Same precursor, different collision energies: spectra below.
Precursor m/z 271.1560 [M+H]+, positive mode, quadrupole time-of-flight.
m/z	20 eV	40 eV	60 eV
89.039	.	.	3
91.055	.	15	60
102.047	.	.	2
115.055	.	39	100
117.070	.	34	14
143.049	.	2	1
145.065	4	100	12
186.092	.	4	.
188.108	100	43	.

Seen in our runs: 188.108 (C12H14NO+) tops the low-energy scan, 115.055 (C9H7+) tops the high-energy scan.
Q: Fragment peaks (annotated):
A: 188.108 C12H14NO+; 145.065 C10H9O+; 117.070 C9H9+; 115.055 C9H7+; 91.055 C7H7+
Q: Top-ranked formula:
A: C15H18N4O
Q: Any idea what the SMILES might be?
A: Cc1nncn1CCNC(=O)c1cccc(C2CC2)c1
